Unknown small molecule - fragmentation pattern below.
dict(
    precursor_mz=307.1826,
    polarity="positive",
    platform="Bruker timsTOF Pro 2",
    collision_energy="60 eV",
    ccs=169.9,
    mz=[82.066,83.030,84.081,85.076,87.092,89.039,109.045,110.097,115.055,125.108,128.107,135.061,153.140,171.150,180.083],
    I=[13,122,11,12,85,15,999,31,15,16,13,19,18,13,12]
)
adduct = [M+H]+
neutral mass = 306.1744
precursor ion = C17H24FN2O2+
fragments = 110.097 C7H12N+, 109.045 C7H6F+, 87.092 C4H11N2+
diagnostic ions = 109.045 = fluorobenzyl
formula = C17H23FN2O2
rdbe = 7
groups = amide, alcohol, tertiary amine, benzene ring, piperazine, aryl fluoride
smiles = O=C(Cc1cccc(F)c1)N1CCN(C2CCCC2O)CC1
